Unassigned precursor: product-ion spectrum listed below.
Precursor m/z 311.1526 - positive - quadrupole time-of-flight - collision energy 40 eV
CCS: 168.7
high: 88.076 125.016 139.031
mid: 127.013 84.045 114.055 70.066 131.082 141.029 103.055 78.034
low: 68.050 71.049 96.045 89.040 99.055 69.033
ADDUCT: [M+H]+
FORMULA: C16H23ClN2O2
SMILES: CC(C)(CNC(=O)N1CC(CO)C1)Cc1cccc(Cl)c1
